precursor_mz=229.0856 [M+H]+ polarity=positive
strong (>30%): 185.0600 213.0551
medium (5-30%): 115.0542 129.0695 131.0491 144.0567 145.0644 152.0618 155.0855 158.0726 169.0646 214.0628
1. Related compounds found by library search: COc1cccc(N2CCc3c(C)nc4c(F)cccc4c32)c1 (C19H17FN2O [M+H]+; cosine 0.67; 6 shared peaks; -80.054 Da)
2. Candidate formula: C14H12O3
3. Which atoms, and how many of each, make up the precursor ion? C14H13O3+
4. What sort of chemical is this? Coumarins and derivatives
5. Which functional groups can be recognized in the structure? benzene ring
6. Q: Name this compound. Xanthyletin
7. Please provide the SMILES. CC1(C)C=Cc2cc3ccc(=O)oc3cc2O1
8. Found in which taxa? Citrus maxima, Zanthoxylum ailanthoides, among others
9. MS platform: Orbitrap ID-X
10. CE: NCE 60%
